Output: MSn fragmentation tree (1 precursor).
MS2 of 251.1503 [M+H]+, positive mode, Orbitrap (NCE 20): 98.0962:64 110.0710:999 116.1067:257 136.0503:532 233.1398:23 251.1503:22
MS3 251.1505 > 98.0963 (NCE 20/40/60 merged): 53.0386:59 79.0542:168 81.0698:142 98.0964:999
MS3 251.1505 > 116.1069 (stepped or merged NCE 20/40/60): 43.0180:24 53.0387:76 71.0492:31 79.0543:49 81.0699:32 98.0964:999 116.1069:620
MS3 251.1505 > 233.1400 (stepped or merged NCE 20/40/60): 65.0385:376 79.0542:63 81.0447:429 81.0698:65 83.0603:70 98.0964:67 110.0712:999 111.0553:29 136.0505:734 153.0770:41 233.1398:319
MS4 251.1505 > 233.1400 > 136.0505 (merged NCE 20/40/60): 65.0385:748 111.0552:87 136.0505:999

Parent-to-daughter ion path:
C12H19N4O2+ -(C6H7N3O2)-> C6H12N+
C12H19N4O2+ -(C6H5N3O)-> C6H14NO+
C12H19N4O2+ -(H2O)-> C12H17N4O+ -(C6H11N)-> C6H6N3O+
Question: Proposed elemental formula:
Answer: C12H18N4O2
Question: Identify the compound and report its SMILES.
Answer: O=C(NCCC1(O)CCC1)NCc1cccnn1
